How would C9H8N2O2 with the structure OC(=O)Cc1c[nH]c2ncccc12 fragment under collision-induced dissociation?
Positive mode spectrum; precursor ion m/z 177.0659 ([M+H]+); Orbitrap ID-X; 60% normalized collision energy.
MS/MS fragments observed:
    m/z (Th)           RA
-------------------------
      86.003            3
      95.049            3
      96.044            3
     104.049           22
     118.052            4
     122.060            4
     131.060          100
     132.068            7
